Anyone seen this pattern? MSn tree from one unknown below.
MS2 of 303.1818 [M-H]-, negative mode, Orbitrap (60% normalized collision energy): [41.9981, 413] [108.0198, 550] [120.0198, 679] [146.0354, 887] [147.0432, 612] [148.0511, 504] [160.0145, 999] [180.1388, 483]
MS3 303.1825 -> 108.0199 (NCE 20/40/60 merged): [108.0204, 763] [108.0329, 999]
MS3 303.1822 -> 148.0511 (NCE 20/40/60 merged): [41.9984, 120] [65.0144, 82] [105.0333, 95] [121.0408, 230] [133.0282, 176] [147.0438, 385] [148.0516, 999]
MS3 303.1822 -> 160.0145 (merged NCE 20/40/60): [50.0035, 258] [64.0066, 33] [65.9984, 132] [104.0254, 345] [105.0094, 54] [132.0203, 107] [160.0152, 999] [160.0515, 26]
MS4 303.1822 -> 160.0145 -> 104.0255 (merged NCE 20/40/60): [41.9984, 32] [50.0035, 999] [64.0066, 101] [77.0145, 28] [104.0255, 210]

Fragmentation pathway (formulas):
C16H23N4O2- -(C9H17NO)-> C7H6N3O-
C16H23N4O2- -(C9H21N)-> C7H2N3O2- -(C2O2)-> C5H2N3-
Give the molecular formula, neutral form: C16H24N4O2. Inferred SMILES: Cc1nn2cc[nH]c(=O)c2c1C(=O)N(CC(C)C)CC(C)C.
